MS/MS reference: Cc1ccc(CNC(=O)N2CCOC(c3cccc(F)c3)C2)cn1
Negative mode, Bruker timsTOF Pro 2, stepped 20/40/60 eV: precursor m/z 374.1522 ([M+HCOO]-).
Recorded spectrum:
95.0292;9
125.0402;7
137.0412;18
150.0725;35
159.0661;3
160.0780;4
180.0834;92
328.1456;100
Collision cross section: 192.1
